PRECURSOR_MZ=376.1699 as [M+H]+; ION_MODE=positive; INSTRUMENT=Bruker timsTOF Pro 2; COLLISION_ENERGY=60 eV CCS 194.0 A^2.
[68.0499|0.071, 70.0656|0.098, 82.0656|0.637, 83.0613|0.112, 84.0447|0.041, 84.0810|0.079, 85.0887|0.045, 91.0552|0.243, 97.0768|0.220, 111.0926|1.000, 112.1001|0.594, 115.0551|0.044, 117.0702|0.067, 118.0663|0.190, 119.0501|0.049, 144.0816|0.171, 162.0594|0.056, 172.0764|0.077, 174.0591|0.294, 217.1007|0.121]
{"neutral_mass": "375.1617", "candidate_formulas": "C19H25N3O3S (+2.6 ppm), C17H22FN7S (-4.1 ppm), C15H21N9OS (+9.7 ppm); 80 CHNOPSFCl formulas within 10 ppm", "formula": "C19H25N3O3S", "fragments": "174.0591 C7H12NO2S+; 144.0816 C10H10N+; 118.0663 C8H8N+; 112.1001 C6H12N2+; 111.0926 C6H11N2+; 97.0768 C5H9N2+; 91.0552 C7H7+; 82.0656 C5H8N+", "smiles": "Cc1ccc(-c2cc(CN3CCCN(S(=O)(=O)C4CC4)CC3)on2)cc1"}
